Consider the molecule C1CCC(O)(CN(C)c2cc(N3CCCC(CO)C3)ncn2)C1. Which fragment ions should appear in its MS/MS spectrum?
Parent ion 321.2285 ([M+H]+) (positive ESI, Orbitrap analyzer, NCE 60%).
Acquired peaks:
(223.1554,100) [C11H19N4O+]
(81.0694,65) [C6H9+]
(79.0538,28) [C6H7+]
(151.0974,20) [C7H11N4+]
(221.1397,15) [C11H17N4O+]
(191.1288,14) [C10H15N4+]
(205.1447,12) [C11H17N4+]
(235.1554,12) [C12H19N4O+]
(137.0819,10) [C6H9N4+]
(177.1134,10) [C9H13N4+]
(303.2186,9) [C17H27N4O+]
(163.0973,8) [C8H11N4+]
